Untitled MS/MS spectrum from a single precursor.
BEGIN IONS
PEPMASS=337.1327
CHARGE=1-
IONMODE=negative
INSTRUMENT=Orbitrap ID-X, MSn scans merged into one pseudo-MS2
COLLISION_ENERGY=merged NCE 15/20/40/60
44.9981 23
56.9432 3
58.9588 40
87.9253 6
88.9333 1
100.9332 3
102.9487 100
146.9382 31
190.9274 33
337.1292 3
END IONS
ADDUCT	[M+Cl]-
NEUTRAL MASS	302.1630
FORMULA	C17H22N2O3
SMILES	O=C(NCCCc1ccccc1)NCCC(O)c1ccoc1
